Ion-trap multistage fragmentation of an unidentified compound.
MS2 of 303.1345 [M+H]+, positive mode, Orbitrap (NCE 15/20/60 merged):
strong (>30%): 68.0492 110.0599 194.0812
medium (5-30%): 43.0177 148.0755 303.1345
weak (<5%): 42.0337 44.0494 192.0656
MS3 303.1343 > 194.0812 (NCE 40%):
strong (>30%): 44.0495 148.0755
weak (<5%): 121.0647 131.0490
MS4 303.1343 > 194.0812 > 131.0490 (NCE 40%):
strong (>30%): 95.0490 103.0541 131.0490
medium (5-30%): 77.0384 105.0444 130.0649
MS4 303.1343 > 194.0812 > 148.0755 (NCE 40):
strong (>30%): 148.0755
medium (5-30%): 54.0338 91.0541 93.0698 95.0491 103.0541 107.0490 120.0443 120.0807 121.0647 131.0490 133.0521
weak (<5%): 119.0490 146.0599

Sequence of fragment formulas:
C16H19N2O4+ -(C6H7NO)-> C10H12NO3+ -(CH5NO2)-> C9H7O+
C16H19N2O4+ -(C6H7NO)-> C10H12NO3+ -(CH2O2)-> C9H10NO+
formula	C16H18N2O4
smiles	Cc1noc(C)c1CN1CCOc2ccccc2C1C(=O)O
